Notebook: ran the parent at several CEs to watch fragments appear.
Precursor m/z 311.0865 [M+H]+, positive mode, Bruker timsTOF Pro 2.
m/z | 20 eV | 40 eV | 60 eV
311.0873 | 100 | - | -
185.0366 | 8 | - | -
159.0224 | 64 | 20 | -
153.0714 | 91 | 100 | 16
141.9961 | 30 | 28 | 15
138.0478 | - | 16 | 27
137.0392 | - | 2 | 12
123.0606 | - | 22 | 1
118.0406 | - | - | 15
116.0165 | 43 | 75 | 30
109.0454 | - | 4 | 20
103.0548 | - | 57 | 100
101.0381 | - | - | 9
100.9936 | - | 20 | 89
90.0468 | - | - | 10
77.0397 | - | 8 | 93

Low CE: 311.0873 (C14H16FN2O3S+) most intense. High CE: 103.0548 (C8H7+) most intense.
Question: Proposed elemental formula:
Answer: C14H15FN2O3S
Question: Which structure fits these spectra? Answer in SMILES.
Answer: COc1cc(C(=O)NC(C)c2c(F)cccc2OC)sn1
